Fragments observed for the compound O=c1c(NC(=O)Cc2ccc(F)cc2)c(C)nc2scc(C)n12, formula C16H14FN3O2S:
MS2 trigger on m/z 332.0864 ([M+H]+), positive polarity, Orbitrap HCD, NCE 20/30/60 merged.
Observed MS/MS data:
109.045:921[C7H6F+] 123.092:75 125.015:47 135.079:54 141.048:134 151.032:214[C7H7N2S+] 153.048:196[C7H9N2S+] 168.059:119[C7H10N3S+] 196.054:999[C8H10N3OS+] 314.075:650[C16H13FN3OS+] 332.086:596[C16H15FN3O2S+]
